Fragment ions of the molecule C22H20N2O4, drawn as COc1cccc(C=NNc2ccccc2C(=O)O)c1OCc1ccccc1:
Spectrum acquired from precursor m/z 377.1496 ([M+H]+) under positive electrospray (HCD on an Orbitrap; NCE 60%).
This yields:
| ProductMz | Rel. Int. | ion |
| :--- | :--- | :--- |
| 65.038 | 31 |  |
| 91.054 | 999 | C7H7+ |
| 94.065 | 64 | C6H8N+ |
| 106.065 | 156 | C7H8N+ |
| 119.037 | 87 | C7H5NO+ |
| 119.060 | 34 | C7H7N2+ |
| 120.044 | 68 | C7H6NO+ |
| 137.047 | 160 | C7H7NO2+ |
| 152.062 | 40 | C12H8+ |
| 165.070 | 41 | C13H9+ |
| 167.086 | 109 | C13H11+ |
| 180.081 | 79 | C13H10N+ |
| 197.060 | 27 | C13H9O2+ |
| 208.076 | 54 | C14H10NO+ |
| 221.072 | 29 | C14H9N2O+ |
| 251.082 | 44 | C15H11N2O2+ |
